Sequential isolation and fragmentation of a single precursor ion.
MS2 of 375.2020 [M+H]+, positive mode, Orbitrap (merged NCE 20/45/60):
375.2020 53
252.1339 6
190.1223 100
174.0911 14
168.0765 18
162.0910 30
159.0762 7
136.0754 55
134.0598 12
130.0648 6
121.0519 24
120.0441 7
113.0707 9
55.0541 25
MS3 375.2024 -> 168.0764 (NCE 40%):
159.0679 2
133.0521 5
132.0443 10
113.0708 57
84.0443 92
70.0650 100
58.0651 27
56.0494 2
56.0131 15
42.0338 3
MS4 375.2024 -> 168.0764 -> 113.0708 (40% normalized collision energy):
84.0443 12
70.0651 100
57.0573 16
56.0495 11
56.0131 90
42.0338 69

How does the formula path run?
C19H27N4O4+ -(C12H17NO2)-> C7H10N3O2+ -(C2HNO)-> C5H9N2O+
1. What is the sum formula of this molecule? C19H26N4O4
2. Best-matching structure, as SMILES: COc1ccccc1N1CCC(NC(=O)CN2C(=O)NC(C)(C)C2=O)CC1
